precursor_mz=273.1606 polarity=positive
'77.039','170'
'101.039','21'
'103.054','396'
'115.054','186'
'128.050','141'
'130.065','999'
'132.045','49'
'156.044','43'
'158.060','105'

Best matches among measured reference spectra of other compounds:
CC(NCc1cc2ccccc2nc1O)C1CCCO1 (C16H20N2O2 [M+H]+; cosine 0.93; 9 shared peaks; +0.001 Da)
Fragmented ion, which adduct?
[M+H]+
Q: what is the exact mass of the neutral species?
272.1525
Formula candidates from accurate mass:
C13H21FN2O3 (-1.1 ppm), C8H22ClFN6O (+2.1 ppm), C16H20N2O2 (+3.1 ppm); 14 CHNOPSFCl formulas within 10 ppm
Write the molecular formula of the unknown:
C16H20N2O2
Peak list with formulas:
130.065 C9H8N+; 128.050 C9H6N+; 77.039 C6H5+
Index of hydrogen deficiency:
8
Connectivity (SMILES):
Oc1nc2ccccc2cc1CNCCC1CCCO1
MS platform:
Bruker timsTOF Pro 2
Collision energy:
60 eV
Collision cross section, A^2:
166.2
